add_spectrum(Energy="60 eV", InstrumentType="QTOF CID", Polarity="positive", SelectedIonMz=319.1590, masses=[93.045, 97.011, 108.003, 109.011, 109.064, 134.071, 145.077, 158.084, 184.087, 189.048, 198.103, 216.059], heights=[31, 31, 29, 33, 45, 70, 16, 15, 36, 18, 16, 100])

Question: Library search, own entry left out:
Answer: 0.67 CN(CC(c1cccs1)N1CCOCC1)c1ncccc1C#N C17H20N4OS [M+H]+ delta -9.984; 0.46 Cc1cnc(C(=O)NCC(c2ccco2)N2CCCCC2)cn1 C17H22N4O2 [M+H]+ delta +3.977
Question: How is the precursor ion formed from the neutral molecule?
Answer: [M+H]+
Question: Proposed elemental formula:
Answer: C16H22N4OS
Question: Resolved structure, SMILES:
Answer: Cc1ccnc(N(C)CC(c2cccs2)N2CCOCC2)n1
Question: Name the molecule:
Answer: N,4-dimethyl-N-[2-(morpholin-4-yl)-2-(thiophen-2-yl)ethyl]pyrimidin-2-amine
